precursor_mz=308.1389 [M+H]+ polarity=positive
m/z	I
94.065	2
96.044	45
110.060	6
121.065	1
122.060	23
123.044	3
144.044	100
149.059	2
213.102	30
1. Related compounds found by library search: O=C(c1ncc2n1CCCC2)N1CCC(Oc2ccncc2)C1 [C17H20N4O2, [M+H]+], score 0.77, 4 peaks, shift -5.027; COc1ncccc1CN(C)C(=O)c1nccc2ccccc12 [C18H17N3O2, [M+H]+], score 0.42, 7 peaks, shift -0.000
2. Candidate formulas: C10H21N5O4S (+0.6 ppm), C10H18F5N3O2 (-1.0 ppm), C18H17N3O2 (-1.5 ppm), C11H22F4NO2P (-2.6 ppm), C12H22ClF4NO (-3.2 ppm); 15 CHNOPSFCl formulas within 5 ppm
3. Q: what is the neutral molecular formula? C18H17N3O2
4. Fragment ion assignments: 213.102 C13H13N2O+, 144.044 C9H6NO+, 122.060 C7H8NO+, 110.060 C6H8NO+, 96.044 C5H6NO+
5. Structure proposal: O=C(c1cc2ccccn2c1)N1CCC(Oc2ccncc2)C1
6. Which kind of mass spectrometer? Orbitrap ID-X
7. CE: 30% (normalized)
